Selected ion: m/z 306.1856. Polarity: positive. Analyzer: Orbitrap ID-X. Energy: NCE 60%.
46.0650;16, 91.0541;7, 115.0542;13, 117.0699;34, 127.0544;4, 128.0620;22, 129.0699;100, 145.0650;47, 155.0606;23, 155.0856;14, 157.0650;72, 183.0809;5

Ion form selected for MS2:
[M+H]+
Deduce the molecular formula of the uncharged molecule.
C21H23NO
Identify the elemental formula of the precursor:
C21H24NO+
Name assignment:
Dapoxetine
Suggested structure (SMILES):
CN(C)C(CCOc1cccc2ccccc12)c1ccccc1
